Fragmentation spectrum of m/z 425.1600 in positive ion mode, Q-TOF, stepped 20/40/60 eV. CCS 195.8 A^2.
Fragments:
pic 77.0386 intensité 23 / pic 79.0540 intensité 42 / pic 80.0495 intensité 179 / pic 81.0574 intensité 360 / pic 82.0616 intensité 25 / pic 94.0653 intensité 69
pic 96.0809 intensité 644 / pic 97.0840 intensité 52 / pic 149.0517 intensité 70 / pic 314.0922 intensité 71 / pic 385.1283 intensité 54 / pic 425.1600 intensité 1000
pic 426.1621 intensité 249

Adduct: [M+H]+
Diagnostic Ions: 77.0386 = phenyl
Formula: C20H20F4N4O2
Rdbe: 11
Groups: amide; tertiary amine; benzene ring; pyrrolidine; trifluoromethyl; aryl fluoride; alkyne
Smiles: C#CCCN(C)CC(=O)N1CCC(c2nc(-c3cccc(F)c3)no2)(C(F)(F)F)C1
